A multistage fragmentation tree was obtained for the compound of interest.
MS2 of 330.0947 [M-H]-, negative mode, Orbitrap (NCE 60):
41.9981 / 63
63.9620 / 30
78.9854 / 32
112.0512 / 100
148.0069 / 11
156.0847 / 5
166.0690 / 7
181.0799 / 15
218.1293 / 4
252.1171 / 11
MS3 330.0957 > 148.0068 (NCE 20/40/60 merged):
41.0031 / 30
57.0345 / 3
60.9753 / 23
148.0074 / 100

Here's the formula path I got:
C13H20N3O3S2- -(C9H14N2S)-> C4H6NO3S-
Formula	C13H21N3O3S2
Smiles	CCC1CCc2nc(NC(=O)CN(C)S(C)(=O)=O)sc2C1
